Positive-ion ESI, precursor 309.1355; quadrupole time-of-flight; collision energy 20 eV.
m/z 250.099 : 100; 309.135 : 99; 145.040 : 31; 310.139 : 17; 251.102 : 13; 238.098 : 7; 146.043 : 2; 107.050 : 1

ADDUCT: [M+H]+
NEUTRAL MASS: 308.1273
FORMULA: C17H16N4O2
FRAGMENTS: 250.099 C15H12N3O+, 238.098 C14H12N3O+, 145.040 C8H5N2O+
SMILES: CC(=O)NCc1ccc(NC(=O)c2ccc3nccn3c2)cc1
